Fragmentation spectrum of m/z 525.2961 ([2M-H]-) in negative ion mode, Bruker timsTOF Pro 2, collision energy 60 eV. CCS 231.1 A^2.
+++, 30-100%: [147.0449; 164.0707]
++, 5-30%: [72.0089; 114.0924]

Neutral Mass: 263.1521
Precursor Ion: C30H41N2O6-
Formula: C15H21NO3
Smiles: CC(C)CCC(=O)NC(Cc1ccccc1)C(=O)O
